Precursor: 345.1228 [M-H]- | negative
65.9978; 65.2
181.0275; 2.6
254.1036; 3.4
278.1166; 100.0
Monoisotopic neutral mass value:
346.1309
Candidate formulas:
C15H29Cl2FOS (+0.2 ppm), C16H19ClN6O (-2.3 ppm), C13H19FN4O6 (+3.5 ppm), C11H16F2N8O3 (-3.7 ppm), C14H28Cl2O5 (-3.8 ppm); 42 CHNOPSFCl formulas within 5 ppm
State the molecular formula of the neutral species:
C16H19ClN6O
Fragment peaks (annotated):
278.1166 C13H17ClN5-; 254.1036 C13H12N5O-
What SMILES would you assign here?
CC1CCN(C(=O)CC#N)CC1N(C)c1nc(Cl)nc2[nH]ccc12
Instrument:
Orbitrap ID-X
CE:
30% (normalized)
